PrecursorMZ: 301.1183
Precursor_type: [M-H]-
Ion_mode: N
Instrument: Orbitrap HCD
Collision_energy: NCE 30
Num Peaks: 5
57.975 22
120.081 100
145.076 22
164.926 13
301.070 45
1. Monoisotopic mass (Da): 302.1253
2. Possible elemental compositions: C10H19N6O3P (-0.2 ppm), C17H19FN2S (+0.9 ppm), C15H21F2O2P (+2.8 ppm), C14H17F3N2O2 (+4.5 ppm); 18 CHNOPSFCl formulas within 5 ppm
3. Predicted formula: C17H19FN2S
4. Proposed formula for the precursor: C17H18FN2S-
5. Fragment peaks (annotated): 57.975 CNS-
6. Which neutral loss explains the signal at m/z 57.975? C16H18FN
7. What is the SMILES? Cc1ccc(C)c(NC(=S)NCCc2ccc(F)cc2)c1
